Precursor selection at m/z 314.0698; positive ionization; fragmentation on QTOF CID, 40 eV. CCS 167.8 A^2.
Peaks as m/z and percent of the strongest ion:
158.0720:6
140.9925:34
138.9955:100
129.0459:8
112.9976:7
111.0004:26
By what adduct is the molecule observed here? [M+H]+. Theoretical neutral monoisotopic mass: 313.0618. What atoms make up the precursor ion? C16H13ClN3O2+. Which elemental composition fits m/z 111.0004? C6H4Cl+. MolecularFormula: C16H12ClN3O2. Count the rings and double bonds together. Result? 12. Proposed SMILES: Nc1nc(COC(=O)c2ccccc2Cl)nc2ccccc12.
